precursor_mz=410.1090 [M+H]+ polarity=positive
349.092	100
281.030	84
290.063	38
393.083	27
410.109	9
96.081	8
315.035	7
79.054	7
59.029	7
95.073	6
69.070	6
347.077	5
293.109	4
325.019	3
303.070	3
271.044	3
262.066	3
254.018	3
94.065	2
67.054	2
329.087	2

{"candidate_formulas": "C12H20F4N3O6P (-2.1 ppm), C19H18ClF2N3O3 (+3.1 ppm), C18H18F2N3O4P (+3.5 ppm); 94 CHNOPSFCl formulas within 5 ppm", "formula": "C19H18ClF2N3O3", "precursor_ion": "C19H19ClF2N3O3+", "fragments": "393.083 C19H16ClF2N2O3+; 349.092 C18H16ClF2N2O+; 290.063 C15H10F2NO3+; 281.030 C13H8ClF2N2O+; 96.081 C6H10N+", "class": "Organoheterocyclic compounds > Quinolines and derivatives > Quinoline carboxylic acids", "name": "Sitafloxacin", "smiles": "c1(Cl)c(N2CC(N)C3(CC3)C2)c(F)cc2c(=O)c(C(=O)O)cn(C3CC3F)c12", "instrument": "Orbitrap ID-X", "collision_energy": "30% (normalized)"}
